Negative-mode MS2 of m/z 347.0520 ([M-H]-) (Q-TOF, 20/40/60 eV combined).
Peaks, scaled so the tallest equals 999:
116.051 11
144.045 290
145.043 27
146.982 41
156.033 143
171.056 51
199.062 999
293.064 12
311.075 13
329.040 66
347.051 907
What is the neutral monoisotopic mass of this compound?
348.0589
Formula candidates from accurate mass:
C16H11ClF2N4O (+1.0 ppm), C16H10F6O2 (+2.2 ppm), C13H18Cl2N4OS (+4.1 ppm), C11H11F3N6O2S (-6.8 ppm); 131 CHNOPSFCl formulas within 10 ppm
What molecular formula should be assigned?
C16H11ClF2N4O
Major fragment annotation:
329.040 C16H8ClF2N4-, 199.062 C10H7N4O-, 146.982 C6H2ClF2-
Groups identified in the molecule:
amide, benzene ring, aryl fluoride, aryl chloride
Elucidated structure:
Cc1n[nH]c(-c2ccccc2NC(=O)c2cc(F)c(F)cc2Cl)n1
